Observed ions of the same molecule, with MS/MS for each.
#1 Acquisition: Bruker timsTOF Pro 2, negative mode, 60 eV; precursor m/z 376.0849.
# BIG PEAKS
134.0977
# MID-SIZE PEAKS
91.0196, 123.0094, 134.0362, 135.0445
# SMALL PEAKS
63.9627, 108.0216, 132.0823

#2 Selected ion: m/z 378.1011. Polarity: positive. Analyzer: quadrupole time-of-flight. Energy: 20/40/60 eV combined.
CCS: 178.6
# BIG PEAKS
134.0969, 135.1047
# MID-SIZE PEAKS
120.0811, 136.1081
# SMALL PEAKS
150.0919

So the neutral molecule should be 377.0922 from 376.0849 as [M-H]-; 377.0938 from 378.1011 as [M+H]+.
1. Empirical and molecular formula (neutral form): C18H19NO6S
2. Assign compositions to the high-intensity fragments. from the [M-H]- precursor, 135.0445 C8H7O2-; 134.0977 C9H12N-; 134.0362 C8H6O2-; 123.0094 C6H3O3-; 91.0196 C6H3O-
3. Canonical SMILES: Cc1cc(C)cc(N(C)S(=O)(=O)c2cc3c(c(C(=O)O)c2)OCCO3)c1
4. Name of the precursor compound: 7-[(3,5-dimethylphenyl)(methyl)sulfamoyl]-2,3-dihydro-1,4-benzodioxine-5-carboxylic acid
